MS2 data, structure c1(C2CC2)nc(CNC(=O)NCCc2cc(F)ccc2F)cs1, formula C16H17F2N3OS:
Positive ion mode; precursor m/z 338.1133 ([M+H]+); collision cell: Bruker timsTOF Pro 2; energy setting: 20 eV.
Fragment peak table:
    ion at 115.0871, 5
    ion at 138.0378, 58
    ion at 140.0333, 3
    ion at 155.0642, 100 <C7H11N2S+>
    ion at 157.0601, 5
    ion at 158.0779, 3 <C8H10F2N+>
    ion at 181.0435, 28 <C8H9N2OS+>
    ion at 183.0408, 2
    ion at 338.1135, 12 <C16H18F2N3OS+>
Collision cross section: 171.7
